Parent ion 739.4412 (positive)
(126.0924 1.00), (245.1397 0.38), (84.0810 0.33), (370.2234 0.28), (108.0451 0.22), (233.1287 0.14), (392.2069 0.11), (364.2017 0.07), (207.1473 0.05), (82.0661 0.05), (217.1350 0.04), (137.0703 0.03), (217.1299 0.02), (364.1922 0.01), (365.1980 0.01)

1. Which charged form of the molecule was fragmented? [2M+H]+
2. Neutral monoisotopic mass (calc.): 369.2165
3. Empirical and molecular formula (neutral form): C20H27N5O2
4. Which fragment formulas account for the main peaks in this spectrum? 370.2234 C20H28N5O2+, 245.1397 C13H17N4O+, 126.0924 C7H12NO+, 108.0451 C6H6NO+, 84.0810 C5H10N+
5. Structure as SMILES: C#CCCC1(CCNC(=O)c2ccc(C3CCCCN3C(C)=O)n2C)N=N1
6. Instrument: Bruker timsTOF Pro 2
7. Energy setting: stepped 20/40/60 eV
8. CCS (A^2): 271.7
